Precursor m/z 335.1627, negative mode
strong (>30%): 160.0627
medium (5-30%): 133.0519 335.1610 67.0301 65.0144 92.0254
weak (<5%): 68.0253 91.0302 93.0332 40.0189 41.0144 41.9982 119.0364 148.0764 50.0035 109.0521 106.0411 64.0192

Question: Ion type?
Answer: [M-H]-
Question: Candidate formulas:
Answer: C18H20N6O (+0.3 ppm), C15H29O6P (-0.6 ppm), C15H29FN2OS2 (-1.7 ppm), C15H21FN6O2 (-3.1 ppm), C13H20F4N6 (+4.2 ppm); 21 CHNOPSFCl formulas within 5 ppm
Question: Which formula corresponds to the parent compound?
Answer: C18H20N6O
Question: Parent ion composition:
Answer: C18H19N6O-
Question: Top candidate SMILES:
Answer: CCc1ccc(C(=O)NCCNc2cc(-n3cccn3)ncn2)cc1
Question: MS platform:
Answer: Orbitrap ID-X, MSn scans merged into one pseudo-MS2
Question: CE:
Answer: NCE 20/40/45/60 merged
